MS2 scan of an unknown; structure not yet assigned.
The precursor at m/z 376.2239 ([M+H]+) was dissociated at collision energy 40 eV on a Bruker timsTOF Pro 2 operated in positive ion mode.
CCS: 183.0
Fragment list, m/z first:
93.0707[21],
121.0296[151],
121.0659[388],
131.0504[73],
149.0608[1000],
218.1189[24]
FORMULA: C20H29N3O4
SMILES: CCOc1ccccc1C(=O)N1CCCC1C(=O)NCC1CN(C)CCO1
